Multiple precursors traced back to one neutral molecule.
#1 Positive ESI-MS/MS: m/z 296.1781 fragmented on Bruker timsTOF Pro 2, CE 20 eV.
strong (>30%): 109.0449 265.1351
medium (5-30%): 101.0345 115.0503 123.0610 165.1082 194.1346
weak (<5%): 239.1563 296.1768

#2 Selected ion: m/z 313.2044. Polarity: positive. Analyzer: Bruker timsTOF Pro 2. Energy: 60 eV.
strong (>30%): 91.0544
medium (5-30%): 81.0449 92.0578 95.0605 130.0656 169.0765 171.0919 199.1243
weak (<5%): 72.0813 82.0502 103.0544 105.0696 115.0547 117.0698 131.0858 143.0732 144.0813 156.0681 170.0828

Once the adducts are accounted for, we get 295.1708 from 296.1781 as [M+H]+; 295.1706 from 313.2044 as [M+NH4]+.
1. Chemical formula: C15H22FN3O2
2. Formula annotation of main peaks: from the [M+NH4]+ precursor, 144.0813 C10H10N+; 130.0656 C9H8N+; 103.0544 C8H7+; 91.0544 C7H7+; 81.0449 C4H5N2+
3. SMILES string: CNC(=O)NC(=O)CNC(Cc1ccc(F)cc1)C(C)C
